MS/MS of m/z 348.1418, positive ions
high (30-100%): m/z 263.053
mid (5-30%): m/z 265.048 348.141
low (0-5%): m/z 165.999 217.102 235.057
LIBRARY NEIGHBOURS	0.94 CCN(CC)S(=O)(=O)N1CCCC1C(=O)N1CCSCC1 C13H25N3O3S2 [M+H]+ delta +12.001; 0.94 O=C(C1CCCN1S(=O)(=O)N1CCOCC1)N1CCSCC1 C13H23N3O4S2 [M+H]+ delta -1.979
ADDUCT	[M+H]+
FORMULA	C14H25N3O3S2
FRAGMENTS	263.053 C9H15N2O3S2+
GROUPS	amide; sulfonamide; thioether; piperidine; pyrrolidine
SMILES	O=C(C1CCCN1S(=O)(=O)N1CCCCC1)N1CCSCC1
INSTRUMENT	Bruker timsTOF Pro 2
COLLISION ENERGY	20 eV
CCS	174.3
